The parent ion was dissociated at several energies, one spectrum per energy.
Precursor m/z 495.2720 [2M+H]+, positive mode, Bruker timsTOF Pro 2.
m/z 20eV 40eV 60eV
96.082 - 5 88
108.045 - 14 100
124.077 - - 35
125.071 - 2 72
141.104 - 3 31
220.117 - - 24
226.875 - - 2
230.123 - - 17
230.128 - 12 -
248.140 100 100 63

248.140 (C13H18N3O2+) is most intense at low collision energy but is overtaken by 108.045 (C6H6NO+) at high collision energy.
1. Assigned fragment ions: 248.140 C13H18N3O2+, 230.128 C13H16N3O+, 141.104 C7H13N2O+, 125.071 C6H9N2O+, 124.077 C7H10NO+, 108.045 C6H6NO+, 96.082 C6H10N+
2. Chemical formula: C13H17N3O2
3. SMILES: O=C(NCc1ccc[nH]c1=O)C12CCC1CNC2
